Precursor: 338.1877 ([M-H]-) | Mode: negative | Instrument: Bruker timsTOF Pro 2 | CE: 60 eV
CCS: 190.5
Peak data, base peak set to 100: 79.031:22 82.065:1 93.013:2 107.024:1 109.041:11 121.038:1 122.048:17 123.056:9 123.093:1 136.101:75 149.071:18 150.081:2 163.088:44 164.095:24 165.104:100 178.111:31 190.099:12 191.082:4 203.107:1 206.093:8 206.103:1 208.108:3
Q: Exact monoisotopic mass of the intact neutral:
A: 339.1947
Q: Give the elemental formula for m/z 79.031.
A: C4H3N2-
Q: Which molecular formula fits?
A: C20H25N3O2
Q: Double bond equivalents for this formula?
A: 10
Q: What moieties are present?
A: amide, benzene ring, pyrimidine
Q: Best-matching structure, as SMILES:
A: Cc1nc(C(C)(C)C)[nH]c(=O)c1C(=O)N1CCc2ccccc2CC1
Q: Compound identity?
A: 2-tert-butyl-6-methyl-5-(2,3,4,5-tetrahydro-1H-3-benzazepine-3-carbonyl)-3,4-dihydropyrimidin-4-one
